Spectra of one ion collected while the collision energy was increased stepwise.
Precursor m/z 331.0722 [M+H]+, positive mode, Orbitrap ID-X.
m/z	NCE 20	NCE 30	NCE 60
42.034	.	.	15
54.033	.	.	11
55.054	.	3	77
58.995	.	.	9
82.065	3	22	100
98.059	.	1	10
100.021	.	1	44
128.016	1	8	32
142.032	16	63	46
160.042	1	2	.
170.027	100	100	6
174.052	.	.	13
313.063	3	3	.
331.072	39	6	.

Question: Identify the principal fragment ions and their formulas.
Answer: 174.052 C8H7F3N+; 170.027 C7H8NO2S+; 142.032 C6H8NOS+; 128.016 C5H6NOS+; 54.033 C3H4N+; 42.034 C2H4N+
Question: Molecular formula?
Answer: C14H13F3N2O2S
Question: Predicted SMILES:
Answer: Cc1nc(SCC(=O)Nc2cccc(C(F)(F)F)c2)oc1C
Question: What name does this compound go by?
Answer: 2-[(4,5-dimethyl-1,3-oxazol-2-yl)sulfanyl]-N-[3-(trifluoromethyl)phenyl]acetamide
